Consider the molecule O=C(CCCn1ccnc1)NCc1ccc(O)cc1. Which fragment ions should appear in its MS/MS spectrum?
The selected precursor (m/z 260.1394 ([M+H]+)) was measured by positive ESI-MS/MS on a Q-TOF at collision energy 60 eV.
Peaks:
m/z (Th)	I	annotation
77.039	54	C6H5+
79.054	12	C6H7+
86.060	39	C4H8NO+
107.049	100	C7H7O+
